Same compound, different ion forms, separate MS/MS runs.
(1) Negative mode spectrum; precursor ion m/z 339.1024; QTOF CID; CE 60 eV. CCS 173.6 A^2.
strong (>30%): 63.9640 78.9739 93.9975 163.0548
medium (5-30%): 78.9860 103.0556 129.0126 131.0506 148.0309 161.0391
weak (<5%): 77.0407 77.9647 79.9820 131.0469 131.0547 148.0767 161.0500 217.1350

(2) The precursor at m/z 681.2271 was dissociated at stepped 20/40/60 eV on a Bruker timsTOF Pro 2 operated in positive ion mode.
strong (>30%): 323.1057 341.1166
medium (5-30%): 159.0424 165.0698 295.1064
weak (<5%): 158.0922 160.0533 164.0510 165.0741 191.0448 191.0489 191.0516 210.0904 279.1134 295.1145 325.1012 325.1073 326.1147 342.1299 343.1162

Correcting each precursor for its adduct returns 340.1097 from 339.1024 as [M-H]-, 340.1099 from 681.2271 as [2M+H]+.
Which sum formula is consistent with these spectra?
C15H20N2O5S
Fragment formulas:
from the [2M+H]+ precursor, 341.1166 C15H21N2O5S+; 323.1057 C15H19N2O4S+
Proposed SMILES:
CS(=O)(=O)NC1CCN(C(=O)CCc2ccccc2C(=O)O)C1
